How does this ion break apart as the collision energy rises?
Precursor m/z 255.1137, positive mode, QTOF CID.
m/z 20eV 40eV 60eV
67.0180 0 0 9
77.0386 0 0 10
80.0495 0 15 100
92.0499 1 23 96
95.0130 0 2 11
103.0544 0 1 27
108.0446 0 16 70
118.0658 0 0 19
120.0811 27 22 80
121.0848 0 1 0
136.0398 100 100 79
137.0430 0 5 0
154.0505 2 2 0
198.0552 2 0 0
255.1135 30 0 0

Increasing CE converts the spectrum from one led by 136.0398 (C7H6NO2+) to one led by 80.0495 (C5H6N+).
1. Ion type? [M+H]+
2. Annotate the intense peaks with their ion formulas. 136.0398 C7H6NO2+, 120.0811 C8H10N+, 118.0658 C8H8N+, 108.0446 C6H6NO+, 103.0544 C8H7+, 92.0499 C6H6N+, 80.0495 C5H6N+
3. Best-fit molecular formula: C15H14N2O2
4. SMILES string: Cc1cc(=O)c(C(=O)N2CCc3ccccc32)c[nH]1
